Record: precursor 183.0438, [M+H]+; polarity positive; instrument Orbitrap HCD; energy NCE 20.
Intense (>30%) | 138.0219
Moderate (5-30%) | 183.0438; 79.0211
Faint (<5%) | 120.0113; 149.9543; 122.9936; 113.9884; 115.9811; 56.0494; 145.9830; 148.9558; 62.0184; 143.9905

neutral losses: CH3NO (formamide (or NH3 + CO)) to 138.0219
formula: C4H10N2O4S
class: Organosulfonic acids and derivatives
smiles: NC(=O)CNCCS(=O)(=O)O
